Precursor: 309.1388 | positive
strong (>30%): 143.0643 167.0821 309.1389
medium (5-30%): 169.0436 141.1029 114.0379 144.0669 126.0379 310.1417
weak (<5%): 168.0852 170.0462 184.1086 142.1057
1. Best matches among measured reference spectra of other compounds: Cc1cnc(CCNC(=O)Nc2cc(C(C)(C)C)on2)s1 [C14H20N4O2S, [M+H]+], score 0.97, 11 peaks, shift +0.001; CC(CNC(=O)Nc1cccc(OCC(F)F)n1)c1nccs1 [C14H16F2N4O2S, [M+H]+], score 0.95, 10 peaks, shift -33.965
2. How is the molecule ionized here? [M+H]+
3. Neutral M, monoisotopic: 308.1307
4. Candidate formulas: C14H20N4O2S (+2.7 ppm), C19H17FN2O (-3.1 ppm), C13H22ClF5 (-4.9 ppm), C7H20F3N6O2P (-7.2 ppm); 35 CHNOPSFCl formulas within 10 ppm
5. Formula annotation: C14H20N4O2S
6. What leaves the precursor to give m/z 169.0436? C7H12N2O
7. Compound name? 3-(5-tert-butyl-1,2-oxazol-3-yl)-1-[2-(1,3-thiazol-2-yl)propyl]urea
8. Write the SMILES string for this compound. CC(CNC(=O)Nc1cc(C(C)(C)C)on1)c1nccs1
9. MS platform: Bruker timsTOF Pro 2
10. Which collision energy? 20 eV
11. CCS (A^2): 178.6
